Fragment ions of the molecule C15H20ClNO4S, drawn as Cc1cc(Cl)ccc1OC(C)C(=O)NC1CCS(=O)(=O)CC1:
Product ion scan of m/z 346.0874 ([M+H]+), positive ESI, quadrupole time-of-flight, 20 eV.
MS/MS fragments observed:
MZ: 126.092; 133.033; 141.115; 150.059; 169.042; 176.039; 176.075; 204.070; 205.077; 346.088
Rel. Int.: 5; 5; 2; 10; 100; 4; 41; 18; 18; 59
assignment: C7H12NO+; C5H9O2S+; C8H15NO+; C5H12NO2S+; C9H10ClO+; C6H10NO3S+; C7H14NO2S+; C8H14NO3S+; -; C15H21ClNO4S+
CCS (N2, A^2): 183.0
